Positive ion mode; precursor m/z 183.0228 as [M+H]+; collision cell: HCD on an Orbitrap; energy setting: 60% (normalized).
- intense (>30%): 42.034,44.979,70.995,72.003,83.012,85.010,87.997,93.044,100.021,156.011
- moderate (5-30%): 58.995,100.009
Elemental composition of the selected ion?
C7H7N2O2S+
Which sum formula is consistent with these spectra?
C7H6N2O2S
What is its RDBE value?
6
Q: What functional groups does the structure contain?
carboxylic acid; imidazole; thiazole
Give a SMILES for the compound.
Cc1c(C(=O)O)sc2cncn12
